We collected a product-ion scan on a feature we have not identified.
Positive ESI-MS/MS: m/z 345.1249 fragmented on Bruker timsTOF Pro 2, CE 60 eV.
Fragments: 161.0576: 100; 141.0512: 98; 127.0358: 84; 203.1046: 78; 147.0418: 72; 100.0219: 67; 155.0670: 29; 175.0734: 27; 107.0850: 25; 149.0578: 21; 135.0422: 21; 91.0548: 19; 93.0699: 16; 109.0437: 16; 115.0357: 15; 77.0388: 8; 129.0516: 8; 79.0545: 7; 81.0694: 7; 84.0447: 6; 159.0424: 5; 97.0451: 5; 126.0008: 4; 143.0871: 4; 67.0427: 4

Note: [M+H]+ assumed; M = 345.1249 - 1.0073 = 344.1176 Da.
At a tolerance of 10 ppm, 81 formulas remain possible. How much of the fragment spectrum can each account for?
C16H19F3N2OS +1.8 ppm, 100%
C15H18F2N2O5 -2.2 ppm, 100%
C13H17F5N2O3 +4.9 ppm, 100%
No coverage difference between C16H19F3N2OS and C15H18F2N2O5 was observed; formula = C16H19F3N2OS (+1.8 ppm, RDBE 7).
Proposed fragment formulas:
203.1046 C11H14F3+, loss of C5H6N2OS
161.0576 C8H8F3+, loss of C8H12N2OS
155.0670 C9H9F2+, loss of C7H11FN2OS
147.0418 C7H6F3+, loss of C9H14N2OS
141.0512 C8H7F2+, loss of C8H13FN2OS
127.0358 C7H5F2+, loss of C9H15FN2OS
100.0219 C4H6NS+, loss of C12H14F3NO
Structure: Cc1nscc1C(=O)NC12CC3CC(C1)CC(C(F)(F)F)(C3)C2 (C16H19F3N2OS).
